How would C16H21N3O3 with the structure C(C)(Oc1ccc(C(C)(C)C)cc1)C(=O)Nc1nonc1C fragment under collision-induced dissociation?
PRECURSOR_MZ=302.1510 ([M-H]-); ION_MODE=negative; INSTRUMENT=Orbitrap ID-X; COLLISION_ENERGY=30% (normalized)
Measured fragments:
peak_mz 111.019, h 1000
peak_mz 149.097, h 666
peak_mz 41.998, h 76
peak_mz 302.151, h 55
peak_mz 245.129, h 44
peak_mz 67.030, h 34
peak_mz 261.124, h 25
